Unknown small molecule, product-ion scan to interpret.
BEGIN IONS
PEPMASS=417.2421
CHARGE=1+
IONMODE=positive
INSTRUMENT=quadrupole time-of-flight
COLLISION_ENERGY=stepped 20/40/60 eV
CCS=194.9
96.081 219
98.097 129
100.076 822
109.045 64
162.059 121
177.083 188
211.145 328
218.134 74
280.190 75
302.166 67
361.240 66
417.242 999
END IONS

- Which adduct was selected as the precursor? [M+H]+
- Precursor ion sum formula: C21H30FN6O2+
- What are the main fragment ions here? 218.134 C14H17FN+, 211.145 C11H19N2O2+, 109.045 C7H6F+, 100.076 C5H10NO+, 98.097 C6H12N+, 96.081 C6H10N+
- Annotation, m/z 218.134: C14H17FN+
- Proposed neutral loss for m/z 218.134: C7H13N5O2
- Marker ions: 109.045 = fluorobenzyl; 100.076 = methylene-morpholinium
- Proposed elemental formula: C21H29FN6O2
- Best-matching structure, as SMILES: Cc1nnnn1C(Cc1ccc(F)cc1)C(=O)N1CCC(CN2CCOCC2)CC1
